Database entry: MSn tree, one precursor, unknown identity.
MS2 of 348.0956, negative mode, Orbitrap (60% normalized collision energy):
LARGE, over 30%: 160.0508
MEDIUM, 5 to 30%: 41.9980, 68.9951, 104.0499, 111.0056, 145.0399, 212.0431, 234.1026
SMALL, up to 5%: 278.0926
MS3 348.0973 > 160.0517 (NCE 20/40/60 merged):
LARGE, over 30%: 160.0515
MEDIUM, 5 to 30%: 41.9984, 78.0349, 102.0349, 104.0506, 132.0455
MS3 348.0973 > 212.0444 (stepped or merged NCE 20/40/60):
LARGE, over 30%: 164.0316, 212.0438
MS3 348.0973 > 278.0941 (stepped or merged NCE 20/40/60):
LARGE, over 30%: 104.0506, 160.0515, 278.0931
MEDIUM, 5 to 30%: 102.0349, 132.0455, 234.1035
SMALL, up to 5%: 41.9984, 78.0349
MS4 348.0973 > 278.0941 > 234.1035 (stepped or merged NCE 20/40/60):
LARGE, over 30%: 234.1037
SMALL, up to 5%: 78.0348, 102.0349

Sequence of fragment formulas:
C17H13F3N3O2- -(C9H7F3O)-> C8H6N3O-
C17H13F3N3O2- -(C8H8O2)-> C9H5F3N3-
C17H13F3N3O2- -(CHF3)-> C16H12N3O2- -(CO2)-> C15H12N3-
{"adduct": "[M-H]-", "formula": "C17H14F3N3O2", "smiles": "Cc1cccc(C(=O)N2N=C(c3ccncc3)CC2(O)C(F)(F)F)c1"}
